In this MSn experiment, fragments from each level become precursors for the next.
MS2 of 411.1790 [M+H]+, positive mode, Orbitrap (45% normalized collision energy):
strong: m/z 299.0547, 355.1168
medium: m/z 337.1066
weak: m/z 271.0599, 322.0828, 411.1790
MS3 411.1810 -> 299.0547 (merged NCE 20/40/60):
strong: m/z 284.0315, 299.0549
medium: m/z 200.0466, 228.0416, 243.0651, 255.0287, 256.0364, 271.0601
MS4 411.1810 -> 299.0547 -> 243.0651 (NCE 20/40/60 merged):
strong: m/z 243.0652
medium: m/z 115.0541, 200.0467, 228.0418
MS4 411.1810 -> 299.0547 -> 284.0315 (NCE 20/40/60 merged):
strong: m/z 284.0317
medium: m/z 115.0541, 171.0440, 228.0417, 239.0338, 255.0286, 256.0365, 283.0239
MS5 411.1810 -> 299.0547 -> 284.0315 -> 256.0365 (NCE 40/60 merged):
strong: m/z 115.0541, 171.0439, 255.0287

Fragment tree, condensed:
C24H27O6+ -(C8H16)-> C16H11O6+ -(C2O2)-> C14H11O4+
C24H27O6+ -(C8H16)-> C16H11O6+ -(CH3)-> C15H8O6+ -(CO)-> C14H8O5+
Question: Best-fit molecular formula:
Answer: C24H26O6
Question: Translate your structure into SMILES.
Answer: COc1c(O)cc2oc3cc4c(c(O)c3c(=O)c2c1CC=C(C)C)CCC(C)(C)O4
Question: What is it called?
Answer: 3-isomangostin
